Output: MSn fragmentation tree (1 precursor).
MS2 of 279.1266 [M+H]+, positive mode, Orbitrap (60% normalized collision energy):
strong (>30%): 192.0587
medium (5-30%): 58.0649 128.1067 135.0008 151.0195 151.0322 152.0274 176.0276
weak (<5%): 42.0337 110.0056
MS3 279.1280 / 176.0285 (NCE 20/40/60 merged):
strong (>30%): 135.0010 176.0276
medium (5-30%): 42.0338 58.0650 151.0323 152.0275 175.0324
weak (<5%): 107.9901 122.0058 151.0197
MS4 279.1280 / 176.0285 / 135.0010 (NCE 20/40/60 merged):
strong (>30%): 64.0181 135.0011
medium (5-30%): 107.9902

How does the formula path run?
C13H19N4OS+, minus C5H13NO gives C8H6N3S+, minus C2H3N gives C6H3N2S+
1. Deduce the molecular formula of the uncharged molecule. C13H18N4OS
2. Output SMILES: C1CN(CC(C)Nc2ncnc3sccc23)CCO1
